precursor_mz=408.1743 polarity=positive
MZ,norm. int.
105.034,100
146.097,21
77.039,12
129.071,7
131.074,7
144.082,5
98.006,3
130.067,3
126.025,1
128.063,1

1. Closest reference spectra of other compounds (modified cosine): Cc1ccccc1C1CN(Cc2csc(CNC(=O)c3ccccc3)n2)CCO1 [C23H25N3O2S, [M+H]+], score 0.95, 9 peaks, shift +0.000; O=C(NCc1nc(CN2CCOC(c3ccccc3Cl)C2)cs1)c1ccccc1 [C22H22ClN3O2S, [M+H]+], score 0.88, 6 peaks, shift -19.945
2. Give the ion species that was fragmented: [M+H]+
3. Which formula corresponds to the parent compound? C23H25N3O2S
4. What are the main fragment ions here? 146.097 C10H12N+; 105.034 C7H5O+; 77.039 C6H5+
5. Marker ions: 105.034 = benzoyl; 77.039 = phenyl
6. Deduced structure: CC1(c2ccccc2)CN(Cc2csc(CNC(=O)c3ccccc3)n2)CCO1
7. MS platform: Bruker timsTOF Pro 2
8. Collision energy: 60 eV
9. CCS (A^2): 194.1
